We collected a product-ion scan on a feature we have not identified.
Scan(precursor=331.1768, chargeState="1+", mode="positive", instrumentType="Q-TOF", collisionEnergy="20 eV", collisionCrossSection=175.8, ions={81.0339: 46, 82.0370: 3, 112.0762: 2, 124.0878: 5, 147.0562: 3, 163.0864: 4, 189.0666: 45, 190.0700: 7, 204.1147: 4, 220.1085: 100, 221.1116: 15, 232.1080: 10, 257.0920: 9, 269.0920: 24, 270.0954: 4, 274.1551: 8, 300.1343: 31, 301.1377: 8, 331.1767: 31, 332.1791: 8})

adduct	[M+H]+
formula	C17H22N4O3
smiles	CN(Cc1ccco1)C(=O)C1CCC(=O)N(C)C1c1ccnn1C
name	(2S,3S)-N-[(furan-2-yl)methyl]-N,1-dimethyl-2-(1-methyl-1H-pyrazol-5-yl)-6-oxopiperidine-3-carboxamide
